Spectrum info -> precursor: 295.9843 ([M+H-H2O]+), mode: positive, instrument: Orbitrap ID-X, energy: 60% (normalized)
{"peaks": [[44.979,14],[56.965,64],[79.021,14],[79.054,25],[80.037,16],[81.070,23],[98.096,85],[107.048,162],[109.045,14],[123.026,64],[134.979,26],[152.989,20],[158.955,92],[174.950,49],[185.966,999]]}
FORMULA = C11H12BrN3OS
PRECURSOR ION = C11H11BrN3S+
FRAGMENTS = 185.966 C5H5BrN3+, 158.955 C4H4BrN2+, 107.048 C5H5N3+
SMILES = c1(C(O)CCNc2ncc(Br)cn2)ccsc1
